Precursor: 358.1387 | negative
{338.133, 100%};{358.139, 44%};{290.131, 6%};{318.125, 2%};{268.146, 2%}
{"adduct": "[M-H]-", "formula": "C16H20F3N3O3", "fragments": "338.133 C16H18F2N3O3-, 290.131 C15H17FN3O2-", "neutral_losses": "FH (hydrogen fluoride) to 338.133", "smiles": "CCN(CC(C)OC)C(=O)c1ccc2c(c1)[nH]c(=O)n2CC(F)(F)F", "instrument": "Bruker timsTOF Pro 2", "collision_energy": "20 eV", "ccs": "182.8"}
